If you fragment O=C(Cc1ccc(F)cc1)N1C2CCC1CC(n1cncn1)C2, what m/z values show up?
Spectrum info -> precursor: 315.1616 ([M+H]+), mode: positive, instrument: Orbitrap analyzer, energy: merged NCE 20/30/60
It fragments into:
           m/z    Intensity %     Annotation
============================================
        67.054              9          C5H7+
        68.049             10         C4H6N+
        91.054              6          C7H7+
        93.069              7          C7H9+
       109.044              8         C7H6F+
       110.096            100        C7H12N+
       118.065              3         C8H8N+
       132.080              3        C9H10N+
       157.076              3
       246.129             33     C15H17FNO+
       315.161             50    C17H20FN4O+
